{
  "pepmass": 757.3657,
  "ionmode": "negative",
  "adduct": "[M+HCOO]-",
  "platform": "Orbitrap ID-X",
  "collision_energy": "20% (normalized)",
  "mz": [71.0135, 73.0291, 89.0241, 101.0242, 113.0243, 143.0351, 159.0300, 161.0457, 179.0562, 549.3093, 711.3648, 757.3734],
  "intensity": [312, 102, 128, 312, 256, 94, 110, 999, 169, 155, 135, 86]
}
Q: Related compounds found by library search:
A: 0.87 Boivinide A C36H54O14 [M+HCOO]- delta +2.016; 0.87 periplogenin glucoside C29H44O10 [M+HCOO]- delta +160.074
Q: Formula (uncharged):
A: C36H56O14
Q: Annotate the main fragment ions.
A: 549.3093 C30H45O9-, 179.0562 C6H11O6-, 161.0457 C6H9O5-, 159.0300 C6H7O5-, 113.0243 C5H5O3-, 101.0242 C4H5O3-, 89.0241 C3H5O3-, 71.0135 C3H3O2-
Q: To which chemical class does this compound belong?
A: Steroid lactones
Q: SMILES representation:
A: COC1C(O)C(C)OC(OC2C(CO)OC(OC3CC(O)C4(C)C(CCC5C4CCC4(C)C(C6=CC(=O)OC6)CCC54O)C3)C(O)C2O)C1O
